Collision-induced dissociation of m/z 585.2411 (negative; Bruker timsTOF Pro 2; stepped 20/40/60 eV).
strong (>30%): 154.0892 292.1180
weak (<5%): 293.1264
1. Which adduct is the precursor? [2M-H]-
2. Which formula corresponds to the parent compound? C13H18F3NO3
3. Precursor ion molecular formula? C26H35F6N2O6-
4. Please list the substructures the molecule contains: carboxylic acid; amide; piperidine; trifluoromethyl
5. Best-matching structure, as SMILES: CC(CC(=O)N1CC2CCC1C(C(=O)O)C2)C(F)(F)F
